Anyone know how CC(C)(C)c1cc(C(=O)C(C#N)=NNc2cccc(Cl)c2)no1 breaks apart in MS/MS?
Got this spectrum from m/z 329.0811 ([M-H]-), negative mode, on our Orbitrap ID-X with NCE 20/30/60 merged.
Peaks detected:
BEGIN PEAKS
65.998 0.13
67.006 0.03
68.014 0.02
115.030 0.05
124.076 1.00
126.011 0.04
151.007 0.04
178.018 0.28
244.015 0.03
274.074 0.05
329.080 0.19
END PEAKS
